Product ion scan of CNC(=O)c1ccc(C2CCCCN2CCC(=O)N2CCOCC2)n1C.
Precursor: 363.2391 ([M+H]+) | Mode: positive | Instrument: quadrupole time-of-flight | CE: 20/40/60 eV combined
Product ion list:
[88.0761,6%] (C4H10NO+) | [94.0659,4%] (C6H8N+) | [134.0968,8%] (C9H12N+)
[136.0765,5%] (C8H10NO+) | [142.0872,7%] (C7H12NO2+) | [148.1130,23%] (C10H14N+)
[160.0762,6%] (C10H10NO+) | [160.1133,6%] (C11H14N+) | [174.0919,9%] (C11H12NO+)
[176.1080,10%] (C11H14NO+) | [203.1192,33%] (C12H15N2O+) | [205.1343,100%] (C12H17N2O+)
[217.1347,6%] (C13H17N2O+) | [225.1604,24%] (C12H21N2O2+) | [245.1293,7%] (C14H17N2O2+)
[261.1598,10%] (C15H21N2O2+) | [332.1974,7%] (C18H26N3O3+) | [363.2400,50%] (C19H31N4O3+)
